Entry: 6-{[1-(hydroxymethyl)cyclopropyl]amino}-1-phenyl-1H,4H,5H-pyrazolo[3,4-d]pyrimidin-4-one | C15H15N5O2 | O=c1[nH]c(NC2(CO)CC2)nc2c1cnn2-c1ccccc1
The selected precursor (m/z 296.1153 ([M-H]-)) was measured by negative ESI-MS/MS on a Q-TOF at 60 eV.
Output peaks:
226.074;15 [C11H8N5O-]  141.046;100  117.045;17  106.028;12  90.008;9  83.061;11  82.017;23  81.045;30
Collision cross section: 173.5
